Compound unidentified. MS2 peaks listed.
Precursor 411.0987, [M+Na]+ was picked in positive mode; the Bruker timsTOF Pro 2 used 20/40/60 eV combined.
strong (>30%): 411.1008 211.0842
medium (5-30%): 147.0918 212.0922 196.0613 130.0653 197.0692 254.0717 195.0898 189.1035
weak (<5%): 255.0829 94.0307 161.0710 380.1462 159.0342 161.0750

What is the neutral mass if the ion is [M+Na]+? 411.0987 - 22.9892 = 388.1095 Da.
Neutral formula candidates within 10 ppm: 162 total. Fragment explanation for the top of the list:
C14H19Cl2FN8 +0.3 ppm, 99%
C15H16F4N6S +0.4 ppm, 99%
C19H20N2O5S +0.5 ppm, 99%
Both C19H20N2O5S and C14H19Cl2FN8 account for the product ions equally. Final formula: C19H20N2O5S (+0.5 ppm, RDBE 11).
Reading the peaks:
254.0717 C11H14N2O3S+, loss of C8H6NaO2
211.0842 C11H12N2NaO+, loss of C8H8O4S
197.0692 C10H10N2NaO+, loss of C9H10O4S
195.0898 C11H12N2Na+, loss of C8H8O5S
147.0918 C9H11N2+, loss of C10H9NaO5S
130.0653 C9H8N+, loss of C10H12NNaO5S
Q: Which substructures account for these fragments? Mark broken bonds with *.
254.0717 *S(=O)(=O)N1CCCc2cccc(NC(C)=O)c21
211.0842 *N1CCCc2cccc(NC(C)=O)c21
197.0692 *C(=O)Nc1cccc2c1N(*)CCC2
147.0918 *Nc1cccc2c1N(*)CCC2
The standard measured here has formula C19H20N2O5S and structure COC(=O)c1ccc(S(=O)(=O)N2CCCc3cccc(NC(C)=O)c32)cc1.
